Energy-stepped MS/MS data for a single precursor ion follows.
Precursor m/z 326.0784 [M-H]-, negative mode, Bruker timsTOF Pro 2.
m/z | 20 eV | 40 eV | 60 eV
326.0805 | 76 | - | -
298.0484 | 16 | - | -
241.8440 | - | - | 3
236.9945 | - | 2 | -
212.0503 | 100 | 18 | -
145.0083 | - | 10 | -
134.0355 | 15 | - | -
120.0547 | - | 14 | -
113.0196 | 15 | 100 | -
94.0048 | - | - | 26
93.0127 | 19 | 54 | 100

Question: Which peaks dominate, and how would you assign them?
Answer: 298.0484 C12H10F2N3O2S-; 212.0503 C8H10N3O2S-
Question: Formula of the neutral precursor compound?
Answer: C14H15F2N3O2S
Question: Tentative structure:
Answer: Cn1nccc1S(=O)(=O)NC1(c2c(F)cccc2F)CCC1
Question: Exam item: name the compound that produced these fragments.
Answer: N-[1-(2,6-difluorophenyl)cyclobutyl]-1-methyl-1H-pyrazole-5-sulfonamide
